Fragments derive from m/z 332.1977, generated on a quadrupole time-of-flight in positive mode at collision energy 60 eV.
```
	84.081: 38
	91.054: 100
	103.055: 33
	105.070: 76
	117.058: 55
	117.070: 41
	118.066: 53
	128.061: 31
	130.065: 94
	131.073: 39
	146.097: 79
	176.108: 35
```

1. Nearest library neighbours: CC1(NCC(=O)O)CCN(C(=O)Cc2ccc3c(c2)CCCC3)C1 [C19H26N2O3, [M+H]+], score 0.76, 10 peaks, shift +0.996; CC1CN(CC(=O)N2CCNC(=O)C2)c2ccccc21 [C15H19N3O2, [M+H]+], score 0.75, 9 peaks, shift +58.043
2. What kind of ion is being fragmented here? [M+H]+
3. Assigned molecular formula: C18H25N3O3
4. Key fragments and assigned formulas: 146.097 C10H12N+; 130.065 C9H8N+; 91.054 C7H7+
5. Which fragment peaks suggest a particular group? 91.054 = benzyl/tropylium
6. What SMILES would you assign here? O=C(CN1CCOC(c2ccccc2)C1)NC1CCCCNC1=O
